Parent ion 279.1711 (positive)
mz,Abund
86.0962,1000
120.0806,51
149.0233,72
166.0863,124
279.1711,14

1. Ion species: [M+H]+
2. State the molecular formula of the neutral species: C15H22N2O3
3. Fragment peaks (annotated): 166.0863 C9H12NO2+; 120.0806 C8H10N+; 86.0962 C5H12N+
4. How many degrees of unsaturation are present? 6
5. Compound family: Amino acids, peptides, and analogues
6. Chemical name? H-leu-phe-oh
7. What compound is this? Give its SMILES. CC(C)CC(N)C(=O)NC(Cc1ccccc1)C(=O)O
8. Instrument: Orbitrap ID-X
9. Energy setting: 20% (normalized)
